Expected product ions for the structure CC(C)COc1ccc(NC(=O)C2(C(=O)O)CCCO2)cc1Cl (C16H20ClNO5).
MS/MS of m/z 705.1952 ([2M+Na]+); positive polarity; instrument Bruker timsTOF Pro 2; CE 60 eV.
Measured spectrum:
222.0655 | 100 C10H14ClNNaO+ / 320.1012 | 35 C15H20ClNNaO3+ / 364.0915 | 11 C16H20ClNNaO5+ / 278.0916 | 6 C13H18ClNNaO2+
